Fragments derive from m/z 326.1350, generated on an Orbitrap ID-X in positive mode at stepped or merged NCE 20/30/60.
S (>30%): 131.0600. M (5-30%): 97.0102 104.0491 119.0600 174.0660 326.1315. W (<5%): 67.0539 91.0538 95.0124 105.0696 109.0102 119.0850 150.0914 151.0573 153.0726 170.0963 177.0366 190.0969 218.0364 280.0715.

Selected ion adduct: [M+H]+
Assign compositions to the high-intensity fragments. 109.0102 C6H5S+, 97.0102 C5H5S+
So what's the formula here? C15H23N3OS2
How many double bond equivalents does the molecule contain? 6
Which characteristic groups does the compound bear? amide, thiophene
Which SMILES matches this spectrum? CCc1c(C(=O)NNC(=S)NC2CCCCC2)csc1C
